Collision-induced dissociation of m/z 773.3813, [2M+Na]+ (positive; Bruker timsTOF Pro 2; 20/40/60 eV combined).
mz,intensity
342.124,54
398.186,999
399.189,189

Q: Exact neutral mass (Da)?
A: 375.1958
Q: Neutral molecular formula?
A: C20H26FN3O3
Q: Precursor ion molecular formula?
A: C40H52F2N6NaO6+
Q: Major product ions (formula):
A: 398.186 C20H26FN3NaO3+
